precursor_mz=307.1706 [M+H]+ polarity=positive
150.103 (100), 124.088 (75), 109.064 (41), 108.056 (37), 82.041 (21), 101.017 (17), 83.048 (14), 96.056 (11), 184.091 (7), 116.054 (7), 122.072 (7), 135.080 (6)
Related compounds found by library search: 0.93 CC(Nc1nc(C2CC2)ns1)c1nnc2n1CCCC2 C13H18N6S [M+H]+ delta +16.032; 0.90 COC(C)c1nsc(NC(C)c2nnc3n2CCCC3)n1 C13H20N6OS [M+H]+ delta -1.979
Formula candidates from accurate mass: C16H25F3S (+1.4 ppm), C14H22N6S (+2.1 ppm), C13H27ClN4S (-3.8 ppm), C12H24FN4O2P (+4.0 ppm), C21H22O2 (+4.4 ppm); 21 CHNOPSFCl formulas within 10 ppm
What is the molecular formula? C14H22N6S
What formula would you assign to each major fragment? 184.091 C8H14N3S+, 150.103 C8H12N3+, 124.088 C6H10N3+, 109.064 C5H7N3+, 108.056 C5H6N3+, 96.056 C4H6N3+, 83.048 C3H5N3+, 82.041 C3H4N3+
Propose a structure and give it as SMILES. CC(Nc1nc(C(C)(C)C)ns1)c1nnc2n1CCCC2
Instrument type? Bruker timsTOF Pro 2
Energy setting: 60 eV
Collision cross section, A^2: 173.9
